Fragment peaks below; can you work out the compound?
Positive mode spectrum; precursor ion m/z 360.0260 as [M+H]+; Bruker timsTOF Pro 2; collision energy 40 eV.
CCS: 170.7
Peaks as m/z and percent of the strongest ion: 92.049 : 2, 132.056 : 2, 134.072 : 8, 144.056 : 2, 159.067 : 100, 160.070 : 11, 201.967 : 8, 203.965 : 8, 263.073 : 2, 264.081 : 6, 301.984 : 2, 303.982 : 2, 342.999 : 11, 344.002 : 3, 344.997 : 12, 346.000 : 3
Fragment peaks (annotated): 342.999 C15H9BrFN4+; 201.967 C7H6BrFN+; 159.067 C8H7N4+. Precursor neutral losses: H3N (ammonia) to 342.999. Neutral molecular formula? C15H11BrFN5. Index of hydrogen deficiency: 12. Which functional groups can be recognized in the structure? guanidine; benzene ring; imidazole; aryl fluoride; aryl bromide. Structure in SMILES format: NC1=Nc2nc3ccccc3n2C(c2ccc(F)c(Br)c2)N1.
